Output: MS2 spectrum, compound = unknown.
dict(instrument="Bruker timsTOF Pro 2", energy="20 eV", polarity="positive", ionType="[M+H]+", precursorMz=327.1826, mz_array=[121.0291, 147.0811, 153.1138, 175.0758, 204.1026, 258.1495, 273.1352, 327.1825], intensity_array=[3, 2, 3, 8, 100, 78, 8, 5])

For [M+H]+ the neutral molecule weighs 327.1826 - 1.0073 = 326.1753.
formula_candidates=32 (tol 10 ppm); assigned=C18H22N4O2; error=+3.2 ppm; rdbe=10
So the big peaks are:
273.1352 C14H17N4O2+, loss of C4H6
258.1495 C16H20NO2+, loss of C2H3N3
204.1026 C12H14NO2+, loss of C6H9N3
175.0758 C11H11O2+, loss of C7H12N4
153.1138 C7H13N4+, loss of C11H10O2
Which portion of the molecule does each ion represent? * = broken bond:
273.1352 *Oc1ccccc1C(=O)N1CCCC1Cn1cncn1
258.1495 *CC1CCCN1C(=O)c1ccccc1OCC1CC1
175.0758 *C(=O)c1ccccc1OCC1CC1
153.1138 *N1CCCC1Cn1cncn1
These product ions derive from O=C(c1ccccc1OCC1CC1)N1CCCC1Cn1cncn1, molecular formula C18H22N4O2.
